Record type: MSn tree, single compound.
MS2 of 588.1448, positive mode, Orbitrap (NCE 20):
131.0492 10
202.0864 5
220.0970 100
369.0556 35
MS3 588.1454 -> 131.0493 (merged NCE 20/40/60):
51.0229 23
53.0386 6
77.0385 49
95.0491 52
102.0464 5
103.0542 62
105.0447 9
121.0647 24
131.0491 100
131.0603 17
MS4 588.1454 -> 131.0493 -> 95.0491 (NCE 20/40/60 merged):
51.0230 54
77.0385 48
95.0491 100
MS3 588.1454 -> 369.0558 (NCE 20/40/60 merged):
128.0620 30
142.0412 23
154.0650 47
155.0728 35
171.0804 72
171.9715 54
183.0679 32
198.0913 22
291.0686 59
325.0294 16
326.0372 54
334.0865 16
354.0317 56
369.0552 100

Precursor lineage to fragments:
C32H28Cl2N3O4+ -(C23H21Cl2N3O3)-> C9H7O+ -(C3)-> C6H7O+
C32H28Cl2N3O4+ -(C12H13NO3)-> C20H15Cl2N2O+
{"adduct": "[M+H]+", "formula": "C32H27Cl2N3O4", "smiles": "COc1ccc2cc(-c3cc(-c4cc(Cl)cc(Cl)c4)nn3C(C)c3ccc(C(=O)NCCC(=O)O)cc3)ccc2c1"}
